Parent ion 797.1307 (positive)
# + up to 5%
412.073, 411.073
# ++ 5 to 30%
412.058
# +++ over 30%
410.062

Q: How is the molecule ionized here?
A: [2M+Na]+
Q: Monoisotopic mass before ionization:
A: 387.0711
Q: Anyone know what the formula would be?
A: C18H17N3O3S2
Q: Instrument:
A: Bruker timsTOF Pro 2
Q: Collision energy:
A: 40 eV
Q: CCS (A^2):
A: 288.1
